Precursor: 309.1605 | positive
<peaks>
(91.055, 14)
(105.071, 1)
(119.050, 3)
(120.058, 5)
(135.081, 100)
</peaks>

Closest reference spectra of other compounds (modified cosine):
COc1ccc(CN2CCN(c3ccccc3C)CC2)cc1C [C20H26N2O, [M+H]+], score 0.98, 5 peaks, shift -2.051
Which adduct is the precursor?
[M+H]+
Neutral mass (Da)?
308.1525
Formula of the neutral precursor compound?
C19H20N2O2
Elemental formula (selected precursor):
C19H21N2O2+
Contained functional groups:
methoxy; urea; benzene ring; alkyne
Output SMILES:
COc1ccc(CNC(=O)NCC#Cc2ccccc2)cc1C
MS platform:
Bruker timsTOF Pro 2
Collision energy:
stepped 20/40/60 eV
Collision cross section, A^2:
258.8
